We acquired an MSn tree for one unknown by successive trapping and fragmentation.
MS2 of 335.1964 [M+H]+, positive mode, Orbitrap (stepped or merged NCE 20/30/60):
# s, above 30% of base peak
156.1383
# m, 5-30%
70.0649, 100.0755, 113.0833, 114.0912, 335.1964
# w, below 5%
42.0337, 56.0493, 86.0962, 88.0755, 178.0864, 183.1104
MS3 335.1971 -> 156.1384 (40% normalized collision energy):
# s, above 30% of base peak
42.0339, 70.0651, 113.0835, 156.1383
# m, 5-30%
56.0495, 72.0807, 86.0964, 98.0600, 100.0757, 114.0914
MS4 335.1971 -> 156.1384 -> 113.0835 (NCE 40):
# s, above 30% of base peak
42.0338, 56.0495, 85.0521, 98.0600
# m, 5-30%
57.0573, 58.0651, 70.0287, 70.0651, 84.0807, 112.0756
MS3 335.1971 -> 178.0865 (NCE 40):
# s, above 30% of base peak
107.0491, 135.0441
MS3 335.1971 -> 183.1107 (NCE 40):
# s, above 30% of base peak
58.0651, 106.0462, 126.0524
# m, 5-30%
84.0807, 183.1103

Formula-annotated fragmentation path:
C18H27N2O4+ -(C9H9NO3)-> C9H18NO+ -(C3H7)-> C6H11NO+
C18H27N2O4+ -(C8H15NO2)-> C10H12NO2+
Q: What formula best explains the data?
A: C18H26N2O4
Q: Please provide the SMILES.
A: CC(C)C1CN(C(C)C(=O)NCc2ccc(C(=O)O)cc2)CCO1
